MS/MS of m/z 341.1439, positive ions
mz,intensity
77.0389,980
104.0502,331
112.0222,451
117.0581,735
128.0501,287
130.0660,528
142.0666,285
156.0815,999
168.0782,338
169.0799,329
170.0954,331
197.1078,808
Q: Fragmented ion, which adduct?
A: [M+H]+
Q: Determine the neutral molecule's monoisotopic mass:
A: 340.1358
Q: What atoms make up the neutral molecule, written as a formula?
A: C18H20N4OS
Q: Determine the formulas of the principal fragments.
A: 197.1078 C13H13N2+; 104.0502 C7H6N+; 77.0389 C6H5+
Q: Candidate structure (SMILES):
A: Cc1nnc(C(C)SCc2nn(-c3ccccc3)c3c2CCC3)o1
Q: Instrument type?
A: Bruker timsTOF Pro 2
Q: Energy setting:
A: 60 eV
Q: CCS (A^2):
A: 180.9
